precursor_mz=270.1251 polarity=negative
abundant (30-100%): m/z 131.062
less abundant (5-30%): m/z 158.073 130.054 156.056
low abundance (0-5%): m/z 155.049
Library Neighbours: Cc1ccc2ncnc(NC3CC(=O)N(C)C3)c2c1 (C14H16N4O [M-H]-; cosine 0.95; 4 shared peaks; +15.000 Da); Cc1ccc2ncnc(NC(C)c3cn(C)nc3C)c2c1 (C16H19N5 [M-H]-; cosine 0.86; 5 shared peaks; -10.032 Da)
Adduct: [M-H]-
Formula: C15H17N3O2
Fragments: 158.073 C9H8N3-; 156.056 C9H6N3-; 131.062 C8H7N2-; 130.054 C8H6N2-
Smiles: Cc1ccc2ncnc(NC3CCCC3C(=O)O)c2c1
Instrument: Bruker timsTOF Pro 2
Collision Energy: 60 eV
Ccs: 167.6
